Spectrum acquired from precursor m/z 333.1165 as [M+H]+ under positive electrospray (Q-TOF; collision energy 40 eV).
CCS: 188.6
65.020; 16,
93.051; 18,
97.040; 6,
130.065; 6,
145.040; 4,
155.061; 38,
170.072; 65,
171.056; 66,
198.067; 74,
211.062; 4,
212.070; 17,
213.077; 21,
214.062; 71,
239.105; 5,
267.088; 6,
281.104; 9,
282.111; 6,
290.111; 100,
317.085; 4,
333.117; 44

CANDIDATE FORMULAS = C16H14F2N4O2 (+2.2 ppm), C10H24N2O6S2 (+5.0 ppm), C13H24ClF2O3P (-8.3 ppm); 74 CHNOPSFCl formulas within 10 ppm
FORMULA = C16H14F2N4O2
GROUPS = benzene ring; pyrimidine
NAME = 2-{4-[5-(1,1-difluoro-2-methylpropan-2-yl)-1,2,4-oxadiazol-3-yl]phenoxy}pyrimidine
SMILES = CC(C)(c1nc(-c2ccc(Oc3ncccn3)cc2)no1)C(F)F
